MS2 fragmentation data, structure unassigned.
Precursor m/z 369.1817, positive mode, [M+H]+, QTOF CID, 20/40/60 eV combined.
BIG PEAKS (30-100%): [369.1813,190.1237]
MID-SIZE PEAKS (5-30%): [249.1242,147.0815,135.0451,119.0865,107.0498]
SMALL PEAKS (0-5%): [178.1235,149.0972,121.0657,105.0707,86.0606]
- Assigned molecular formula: C21H24N2O4
- What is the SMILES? C(C)(C(=O)NCc1ccc(C(=O)O)cc1)N1CCOc2ccc(C)cc2C1
- Identity: 4-{[2-(7-methyl-2,3,4,5-tetrahydro-1,4-benzoxazepin-4-yl)propanamido]methyl}benzoic acid
